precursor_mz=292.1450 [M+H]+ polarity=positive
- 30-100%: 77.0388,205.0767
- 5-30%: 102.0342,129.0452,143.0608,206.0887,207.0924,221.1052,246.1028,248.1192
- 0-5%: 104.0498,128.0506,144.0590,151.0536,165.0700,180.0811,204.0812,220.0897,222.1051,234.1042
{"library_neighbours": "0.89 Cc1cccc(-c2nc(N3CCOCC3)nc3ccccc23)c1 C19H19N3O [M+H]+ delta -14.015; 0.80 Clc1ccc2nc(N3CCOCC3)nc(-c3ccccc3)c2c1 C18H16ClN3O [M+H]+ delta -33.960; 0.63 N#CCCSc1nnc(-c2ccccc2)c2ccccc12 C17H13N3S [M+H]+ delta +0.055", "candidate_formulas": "C18H17N3O (+1.9 ppm), C10H21F4N3S (-5.2 ppm), C12H19F2N3O3 (-5.9 ppm), C13H23FNO3P (-7.7 ppm); 21 CHNOPSFCl formulas within 10 ppm", "formula": "C18H17N3O", "diagnostic_ions": "77.0388 = phenyl", "smiles": "c1ccc(-c2nc(N3CCOCC3)nc3ccccc23)cc1", "name": "2-(morpholin-4-yl)-4-phenylquinazoline", "instrument": "Bruker timsTOF Pro 2", "collision_energy": "60 eV", "ccs": "170.7"}
